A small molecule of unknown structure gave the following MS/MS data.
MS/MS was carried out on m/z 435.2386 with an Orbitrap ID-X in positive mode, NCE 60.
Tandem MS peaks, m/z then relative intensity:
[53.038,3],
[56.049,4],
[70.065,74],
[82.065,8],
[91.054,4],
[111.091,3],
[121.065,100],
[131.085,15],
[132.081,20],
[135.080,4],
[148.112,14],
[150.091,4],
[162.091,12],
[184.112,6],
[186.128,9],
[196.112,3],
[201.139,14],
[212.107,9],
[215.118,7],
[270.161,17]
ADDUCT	[M+H]+
NEUTRAL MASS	434.2318
DIAGNOSTIC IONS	91.054 = benzyl/tropylium
FORMULA	C25H30N4O3
SMILES	COc1cccc(CNC(=O)CN2CCC3(CC2)N=C(c2ccc(C)c(C)c2)C(=O)N3)c1
